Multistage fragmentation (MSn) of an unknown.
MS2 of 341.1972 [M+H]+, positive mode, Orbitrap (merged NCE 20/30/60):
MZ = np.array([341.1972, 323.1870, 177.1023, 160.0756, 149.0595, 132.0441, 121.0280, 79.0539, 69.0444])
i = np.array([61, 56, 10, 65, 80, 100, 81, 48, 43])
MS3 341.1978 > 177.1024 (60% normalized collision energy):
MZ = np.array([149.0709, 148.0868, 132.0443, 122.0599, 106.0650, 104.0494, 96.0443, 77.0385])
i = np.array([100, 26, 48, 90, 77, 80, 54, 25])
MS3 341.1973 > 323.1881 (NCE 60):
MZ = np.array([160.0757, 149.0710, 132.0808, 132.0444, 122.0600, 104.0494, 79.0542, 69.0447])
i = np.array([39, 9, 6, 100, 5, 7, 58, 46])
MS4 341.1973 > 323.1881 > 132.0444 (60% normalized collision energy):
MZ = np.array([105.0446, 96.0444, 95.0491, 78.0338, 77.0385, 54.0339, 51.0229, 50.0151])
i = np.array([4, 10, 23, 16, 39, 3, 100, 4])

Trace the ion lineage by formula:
C19H25N4O2+ -(C9H12N2O)-> C10H13N2O+
C19H25N4O2+ -(H2O)-> C19H23N4O+ -(C11H17N3)-> C8H6NO+
formula	C19H24N4O2
smiles	O=C(NC1CC(Cn2cccn2)CC1O)c1ccc(C2CCC2)nc1
